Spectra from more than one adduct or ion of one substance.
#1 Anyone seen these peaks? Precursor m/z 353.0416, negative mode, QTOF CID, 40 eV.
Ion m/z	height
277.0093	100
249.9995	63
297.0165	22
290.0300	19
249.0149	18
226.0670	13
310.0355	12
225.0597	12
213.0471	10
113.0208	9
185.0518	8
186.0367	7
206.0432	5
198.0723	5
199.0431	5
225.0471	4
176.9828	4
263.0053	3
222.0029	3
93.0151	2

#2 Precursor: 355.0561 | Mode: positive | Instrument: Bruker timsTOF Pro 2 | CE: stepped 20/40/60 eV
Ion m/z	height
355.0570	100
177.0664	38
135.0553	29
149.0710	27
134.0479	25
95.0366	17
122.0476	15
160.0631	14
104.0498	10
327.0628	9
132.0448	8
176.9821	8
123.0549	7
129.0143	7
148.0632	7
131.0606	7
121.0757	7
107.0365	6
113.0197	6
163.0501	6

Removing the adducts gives 354.0489 from 353.0416 as [M-H]-, 354.0488 from 355.0561 as [M+H]+.
- Based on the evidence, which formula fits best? C15H12F2N2O4S
- Which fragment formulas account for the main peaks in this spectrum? from the [M+H]+ precursor, 160.0631 C9H8N2O+; 149.0710 C8H9N2O+; 135.0553 C7H7N2O+; 134.0479 C7H6N2O+; 122.0476 C6H6N2O+
- In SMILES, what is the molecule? CC1Oc2ccc(NS(=O)(=O)c3ccc(F)cc3F)cc2NC1=O
